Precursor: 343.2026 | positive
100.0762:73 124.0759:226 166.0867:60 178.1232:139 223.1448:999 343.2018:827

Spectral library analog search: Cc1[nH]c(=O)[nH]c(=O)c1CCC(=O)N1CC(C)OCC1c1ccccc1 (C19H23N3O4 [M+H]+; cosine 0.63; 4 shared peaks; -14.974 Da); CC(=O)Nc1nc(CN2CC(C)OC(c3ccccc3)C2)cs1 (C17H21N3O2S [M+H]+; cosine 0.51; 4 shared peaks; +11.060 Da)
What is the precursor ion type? [M+H]+
Which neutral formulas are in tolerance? C12H28ClFN6O2 (+2.0 ppm), C11H28FN6O3P (+2.5 ppm), C20H26N2O3 (+2.9 ppm), C12H30N4O5S (+4.8 ppm), C20H26F4 (-5.1 ppm); 39 CHNOPSFCl formulas within 10 ppm
Which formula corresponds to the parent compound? C20H26N2O3
Can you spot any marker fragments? 100.0762 = methylene-morpholinium
What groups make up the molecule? amide, benzene ring, morpholine
SMILES: Cc1noc(C)c1C(C)CC(=O)N1CC(C)OCC1c1ccccc1
Instrument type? Bruker timsTOF Pro 2
CE: 20 eV
Collision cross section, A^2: 181.0
